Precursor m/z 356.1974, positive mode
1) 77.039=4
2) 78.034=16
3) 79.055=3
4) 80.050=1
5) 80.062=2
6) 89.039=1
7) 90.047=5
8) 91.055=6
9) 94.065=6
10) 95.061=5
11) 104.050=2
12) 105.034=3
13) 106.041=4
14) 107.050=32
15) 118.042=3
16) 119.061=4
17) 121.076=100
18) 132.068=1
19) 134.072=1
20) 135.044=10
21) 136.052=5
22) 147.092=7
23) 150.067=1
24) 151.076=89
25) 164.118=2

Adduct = [M+H]+
Formula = C20H25N3O3
Fragments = 151.076 C9H11O2+, 147.092 C9H11N2+, 135.044 C8H7O2+, 121.076 C7H9N2+, 107.050 C7H7O+, 94.065 C6H8N+, 91.055 C7H7+, 78.034 C5H4N+
Name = 3-(3,4-dimethoxyphenyl)-1-[4-(pyridin-2-yl)piperazin-1-yl]propan-1-one
Smiles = COc1ccc(CCC(=O)N2CCN(c3ccccn3)CC2)cc1OC
Instrument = Bruker timsTOF Pro 2
Collision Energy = 60 eV
Ccs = 174.8
